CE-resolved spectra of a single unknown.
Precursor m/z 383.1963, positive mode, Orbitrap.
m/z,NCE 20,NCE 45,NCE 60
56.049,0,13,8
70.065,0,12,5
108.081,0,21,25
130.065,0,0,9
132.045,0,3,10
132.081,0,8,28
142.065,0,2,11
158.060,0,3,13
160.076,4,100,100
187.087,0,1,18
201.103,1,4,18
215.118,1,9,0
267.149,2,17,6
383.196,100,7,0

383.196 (C22H27N2O4+) dominates at low energy and 160.076 (C10H10NO+) at high energy.
Adduct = [M+H]+
Fragments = 267.149 C17H19N2O+, 201.103 C12H13N2O+, 187.087 C11H11N2O+, 160.076 C10H10NO+, 158.060 C10H8NO+, 142.065 C10H8N+, 132.081 C9H10N+, 132.045 C8H6NO+
Formula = C22H26N2O4
Class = Organoheterocyclic compounds > Indolizidines
Smiles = C(=C)C1CN2CCC3(C(=O)Nc4ccccc43)C2CC1C(=COC)C(=O)OC
